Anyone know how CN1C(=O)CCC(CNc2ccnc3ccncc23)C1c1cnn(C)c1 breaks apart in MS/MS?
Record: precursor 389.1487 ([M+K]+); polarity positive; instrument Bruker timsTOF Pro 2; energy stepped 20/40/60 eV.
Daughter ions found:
# Abundant
109.0758 [C6H9N2+]; 153.0671; 155.0809; 184.0762; 283.1548
# Less abundant
138.0676 [C6H13KN+]; 168.1130 [C8H14N3O+]; 249.1195; 278.1514
Ion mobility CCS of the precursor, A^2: 194.3
